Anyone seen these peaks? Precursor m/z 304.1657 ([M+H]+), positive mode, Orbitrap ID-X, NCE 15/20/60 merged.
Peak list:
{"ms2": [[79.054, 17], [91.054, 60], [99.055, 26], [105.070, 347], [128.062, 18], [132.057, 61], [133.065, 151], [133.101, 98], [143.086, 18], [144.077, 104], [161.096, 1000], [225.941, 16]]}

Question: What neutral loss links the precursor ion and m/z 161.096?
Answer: C5H9N3O2
Question: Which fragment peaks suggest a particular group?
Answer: 91.054 = benzyl/tropylium
Question: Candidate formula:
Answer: C16H21N3O3
Question: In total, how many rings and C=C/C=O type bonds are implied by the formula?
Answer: 8
Question: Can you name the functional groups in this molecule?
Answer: lactam; urea; benzene ring; piperazine
Question: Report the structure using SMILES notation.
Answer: CCc1cccc2c1OCCC2NC(=O)N1CCNC(=O)C1
